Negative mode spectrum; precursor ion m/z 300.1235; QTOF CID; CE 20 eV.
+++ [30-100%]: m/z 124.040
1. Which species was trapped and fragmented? [M-H]-
2. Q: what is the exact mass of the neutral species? 301.1314
3. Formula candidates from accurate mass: C15H21F2NOS (-1.4 ppm), C17H19NO4 (-2.1 ppm), C10H16F5N5 (-6.0 ppm); 32 CHNOPSFCl formulas within 10 ppm
4. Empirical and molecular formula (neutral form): C17H19NO4
5. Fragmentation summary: 124.040 C6H6NO2-
6. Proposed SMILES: CCC(CNC(=O)c1coc(C)c1)(C(=O)O)c1ccccc1
